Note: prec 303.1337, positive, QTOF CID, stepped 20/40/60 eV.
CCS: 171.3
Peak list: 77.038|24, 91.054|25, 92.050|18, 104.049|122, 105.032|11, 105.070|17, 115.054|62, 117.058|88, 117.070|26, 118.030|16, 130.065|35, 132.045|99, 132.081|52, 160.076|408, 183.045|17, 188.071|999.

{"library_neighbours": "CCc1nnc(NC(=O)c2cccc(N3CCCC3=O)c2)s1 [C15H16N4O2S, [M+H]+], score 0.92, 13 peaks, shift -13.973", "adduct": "[M+H]+", "formula": "C16H18N2O4", "precursor_ion": "C16H19N2O4+", "fragments": "188.071 C11H10NO2+; 160.076 C10H10NO+; 104.049 C7H6N+", "groups": "ester, amide, lactam, benzene ring", "smiles": "O=C(COC(=O)c1cccc(N2CCCC2=O)c1)NC1CC1"}
